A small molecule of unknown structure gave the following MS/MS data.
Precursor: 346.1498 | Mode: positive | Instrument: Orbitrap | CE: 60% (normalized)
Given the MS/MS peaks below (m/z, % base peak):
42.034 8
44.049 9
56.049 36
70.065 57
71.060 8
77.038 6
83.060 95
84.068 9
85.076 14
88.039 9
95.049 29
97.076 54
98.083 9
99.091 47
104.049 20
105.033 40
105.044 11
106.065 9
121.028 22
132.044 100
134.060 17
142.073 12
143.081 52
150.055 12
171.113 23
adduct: [M+H]+
neutral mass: 345.1437
precursor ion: C16H20N5O4+
fragments: 143.081 C6H11N2O2+, 99.091 C5H11N2+, 97.076 C5H9N2+, 83.060 C4H7N2+, 70.065 C4H8N+
formula: C16H19N5O4
rdbe: 10
groups: amide, carbamate, benzene ring, piperazine
smiles: CCOC(=O)N1CCN(C(=O)Cn2nnc3ccccc3c2=O)CC1
